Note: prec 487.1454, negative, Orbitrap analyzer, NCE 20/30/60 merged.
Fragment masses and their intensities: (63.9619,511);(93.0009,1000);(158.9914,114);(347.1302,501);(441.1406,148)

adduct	[M+HCOO]-
formula	C22H23FN4O3S
groups	amide; aniline nitrogen; sulfonamide; benzene ring; pyrazole; aryl fluoride
smiles	CCS(=O)(=O)N1CCCc2cc(NC(=O)c3cc(-c4ccc(F)cc4)nn3C)ccc21
